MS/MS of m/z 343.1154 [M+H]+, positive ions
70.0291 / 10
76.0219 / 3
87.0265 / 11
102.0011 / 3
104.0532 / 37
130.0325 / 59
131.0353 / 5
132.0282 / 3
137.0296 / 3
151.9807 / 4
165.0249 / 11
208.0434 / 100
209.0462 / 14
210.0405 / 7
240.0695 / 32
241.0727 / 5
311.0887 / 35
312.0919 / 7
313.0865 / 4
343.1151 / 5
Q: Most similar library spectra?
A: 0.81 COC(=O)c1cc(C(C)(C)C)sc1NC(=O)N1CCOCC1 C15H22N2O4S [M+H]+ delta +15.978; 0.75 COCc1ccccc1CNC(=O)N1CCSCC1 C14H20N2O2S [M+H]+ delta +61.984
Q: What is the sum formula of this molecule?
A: C15H22N2O3S2
Q: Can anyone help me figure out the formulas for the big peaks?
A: 311.0887 C14H19N2O2S2+; 240.0695 C11H14NO3S+; 208.0434 C10H10NO2S+; 130.0325 C5H8NOS+; 104.0532 C4H10NS+
Q: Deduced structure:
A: COC(=O)c1cc(C(C)(C)C)sc1NC(=O)N1CCSCC1
Q: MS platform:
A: Bruker timsTOF Pro 2
Q: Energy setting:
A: stepped 20/40/60 eV
Q: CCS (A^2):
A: 184.8
